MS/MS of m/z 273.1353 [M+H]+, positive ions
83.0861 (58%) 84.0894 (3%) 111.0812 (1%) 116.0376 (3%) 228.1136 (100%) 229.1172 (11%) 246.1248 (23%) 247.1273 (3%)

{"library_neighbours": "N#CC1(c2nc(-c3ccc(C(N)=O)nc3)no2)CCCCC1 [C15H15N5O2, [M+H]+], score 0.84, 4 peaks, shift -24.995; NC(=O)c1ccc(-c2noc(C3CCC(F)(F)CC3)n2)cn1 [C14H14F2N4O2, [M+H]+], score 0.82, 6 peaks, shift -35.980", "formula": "C14H16N4O2", "fragments": "228.1136 C13H14N3O+, 116.0376 C7H4N2+, 83.0861 C6H11+", "rdbe": "9", "smiles": "NC(=O)c1ccc(-c2noc(C3CCCCC3)n2)cn1", "name": "5-(5-cyclohexyl-1,2,4-oxadiazol-3-yl)pyridine-2-carboxamide", "instrument": "Bruker timsTOF Pro 2", "collision_energy": "40 eV", "ccs": "170.3"}
